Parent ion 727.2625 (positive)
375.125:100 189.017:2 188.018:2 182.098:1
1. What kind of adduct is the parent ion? [2M+Na]+
2. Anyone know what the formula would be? C19H20N4OS
3. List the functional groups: amide, benzene ring, thiophene
4. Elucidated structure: Cc1cc(C)c2c(c1)CN(C(=O)c1cn(Cc3cccs3)nn1)CC2
5. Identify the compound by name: 5,7-dimethyl-2-{1-[(thiophen-2-yl)methyl]-1H-1,2,3-triazole-4-carbonyl}-1,2,3,4-tetrahydroisoquinoline
6. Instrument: Bruker timsTOF Pro 2
7. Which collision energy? 40 eV
8. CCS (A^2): 278.7
